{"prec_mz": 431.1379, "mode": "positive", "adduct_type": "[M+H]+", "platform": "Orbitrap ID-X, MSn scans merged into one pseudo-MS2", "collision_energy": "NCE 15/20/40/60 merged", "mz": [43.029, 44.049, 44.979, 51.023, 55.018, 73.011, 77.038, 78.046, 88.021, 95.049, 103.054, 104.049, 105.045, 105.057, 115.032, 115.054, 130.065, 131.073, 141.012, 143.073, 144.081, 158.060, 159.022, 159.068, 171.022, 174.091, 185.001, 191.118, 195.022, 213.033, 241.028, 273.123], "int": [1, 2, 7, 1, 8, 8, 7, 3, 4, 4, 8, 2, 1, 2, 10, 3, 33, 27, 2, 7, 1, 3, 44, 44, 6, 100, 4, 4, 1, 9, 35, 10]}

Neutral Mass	430.1311
Formula	C20H22N4O5S
Rdbe	12
Smiles	COc1ccc2[nH]cc(CCNC(=O)c3sc(NC(=O)CCC(=O)O)nc3C)c2c1
Name	EiM08-26631
